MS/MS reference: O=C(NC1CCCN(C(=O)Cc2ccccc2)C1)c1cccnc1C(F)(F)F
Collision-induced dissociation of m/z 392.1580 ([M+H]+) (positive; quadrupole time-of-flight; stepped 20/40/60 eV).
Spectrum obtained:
84.081: 29
91.055: 31
146.022: 6
174.017: 13
202.124: 5
257.090: 12
274.117: 100
392.158: 93
CCS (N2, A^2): 183.3
